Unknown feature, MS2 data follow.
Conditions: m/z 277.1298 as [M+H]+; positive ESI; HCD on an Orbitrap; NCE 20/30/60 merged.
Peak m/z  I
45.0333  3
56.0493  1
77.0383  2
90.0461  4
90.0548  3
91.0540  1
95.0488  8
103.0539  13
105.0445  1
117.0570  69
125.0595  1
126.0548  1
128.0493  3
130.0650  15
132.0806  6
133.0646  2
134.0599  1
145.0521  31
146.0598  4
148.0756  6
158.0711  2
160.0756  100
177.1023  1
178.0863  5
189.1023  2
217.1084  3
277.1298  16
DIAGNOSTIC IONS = 77.0383 = phenyl
FORMULA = C13H16N4O3
SMILES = COCC(=O)NCc1cn(-c2cccc(OC)c2)nn1
